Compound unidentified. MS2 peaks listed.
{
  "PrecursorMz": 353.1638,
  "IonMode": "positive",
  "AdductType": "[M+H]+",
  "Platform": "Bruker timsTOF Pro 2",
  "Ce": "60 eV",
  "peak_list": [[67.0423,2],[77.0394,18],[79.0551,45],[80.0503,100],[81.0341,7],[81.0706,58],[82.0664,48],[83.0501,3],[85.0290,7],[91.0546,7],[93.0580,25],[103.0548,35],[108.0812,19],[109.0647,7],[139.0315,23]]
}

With [M+H]+ as the ion type, we get M = 353.1638 - 1.0073 = 352.1565.
Mass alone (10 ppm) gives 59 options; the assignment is C18H25ClN2O3, error +3.3 ppm, RDBE 7.
How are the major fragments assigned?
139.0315 C8H8Cl+, loss of C10H18N2O3
103.0548 C8H7+, loss of C10H19ClN2O3
93.0580 C6H7N+, loss of C12H19ClNO3
82.0664 C5H8N+, loss of C13H18ClNO3
81.0706 C6H9+, loss of C12H17ClN2O3
80.0503 C5H6N+, loss of C13H20ClNO3
79.0551 C6H7+, loss of C12H19ClN2O3
The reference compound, CCOC1CC(NC(=O)NCCc2cccc(Cl)c2)C12CCCO2, has the formula C18H25ClN2O3.
